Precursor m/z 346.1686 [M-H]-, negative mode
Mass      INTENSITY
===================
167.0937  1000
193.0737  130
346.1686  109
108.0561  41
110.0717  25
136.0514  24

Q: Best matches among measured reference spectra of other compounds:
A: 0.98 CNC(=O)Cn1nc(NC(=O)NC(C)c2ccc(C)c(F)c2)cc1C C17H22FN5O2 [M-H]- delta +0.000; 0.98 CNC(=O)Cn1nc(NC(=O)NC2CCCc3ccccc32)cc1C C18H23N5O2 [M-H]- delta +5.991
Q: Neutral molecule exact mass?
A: 347.1758
Q: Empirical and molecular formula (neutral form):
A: C17H22FN5O2
Q: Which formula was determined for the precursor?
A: C17H21FN5O2-
Q: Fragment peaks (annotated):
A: 193.0737 C8H9N4O2-; 167.0937 C7H11N4O-; 108.0561 C5H6N3-
Q: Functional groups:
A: amide, urea, benzene ring, pyrazole, aryl fluoride
Q: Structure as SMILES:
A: CNC(=O)Cn1nc(NC(=O)NC(C)c2ccc(F)cc2C)cc1C
Q: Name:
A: 2-[3-({[(1S)-1-(4-fluoro-2-methylphenyl)ethyl]carbamoyl}amino)-5-methyl-1H-pyrazol-1-yl]-N-methylacetamide
Q: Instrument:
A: Bruker timsTOF Pro 2
Q: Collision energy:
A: 20 eV
Q: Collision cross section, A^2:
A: 189.3
